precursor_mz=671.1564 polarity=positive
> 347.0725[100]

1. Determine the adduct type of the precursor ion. [2M+Na]+
2. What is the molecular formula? C16H17FO4S
3. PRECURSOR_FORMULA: C32H34F2NaO8S2+
4. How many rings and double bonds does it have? 8
5. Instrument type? Bruker timsTOF Pro 2
6. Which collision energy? 40 eV
7. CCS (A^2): 250.8
